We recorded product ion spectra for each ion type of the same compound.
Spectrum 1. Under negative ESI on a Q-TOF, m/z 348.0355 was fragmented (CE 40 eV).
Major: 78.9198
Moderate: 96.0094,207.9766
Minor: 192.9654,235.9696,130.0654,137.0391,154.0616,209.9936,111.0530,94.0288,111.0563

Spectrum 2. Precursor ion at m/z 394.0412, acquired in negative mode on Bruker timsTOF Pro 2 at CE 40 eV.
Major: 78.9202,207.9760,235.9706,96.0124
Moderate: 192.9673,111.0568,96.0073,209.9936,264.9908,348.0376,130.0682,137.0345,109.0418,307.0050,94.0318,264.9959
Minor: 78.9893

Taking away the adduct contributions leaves 349.0428 from 348.0355 as [M-H]-, 349.0430 from 394.0412 as [M+HCOO]-.
FORMULA: C15H16BrN3O2
FRAGMENTS: from the [M+HCOO]- precursor, 348.0376 C15H15BrN3O2-; 209.9936 C9H9BrN-; 192.9673 C9H6Br-; 111.0568 C5H7N2O-; 78.9202 Br-
SMILES: o1nc(C)cc1CNC(=O)NC1CCc2c(Br)cccc21
NAME: 1-(4-bromo-2,3-dihydro-1H-inden-1-yl)-3-[(3-methyl-1,2-oxazol-5-yl)methyl]urea
